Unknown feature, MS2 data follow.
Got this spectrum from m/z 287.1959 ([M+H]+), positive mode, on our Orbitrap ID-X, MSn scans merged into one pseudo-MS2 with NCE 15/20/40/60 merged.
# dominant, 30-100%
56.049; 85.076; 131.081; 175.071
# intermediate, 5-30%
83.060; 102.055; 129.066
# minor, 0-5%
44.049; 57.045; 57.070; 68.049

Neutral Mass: 286.1893
Precursor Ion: C14H27N2O4+
Fragments: 175.071 C6H11N2O4+, 131.081 C5H11N2O2+, 129.066 C5H9N2O2+, 85.076 C4H9N2+, 56.049 C3H6N+
Diagnostic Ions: 57.070 = butyl cation
Formula: C14H26N2O4
Rdbe: 3
Groups: ester, secondary amine, carbamate, piperazine
Smiles: CC(C)(C)OC(=O)C1CN(C(=O)OC(C)(C)C)CCN1
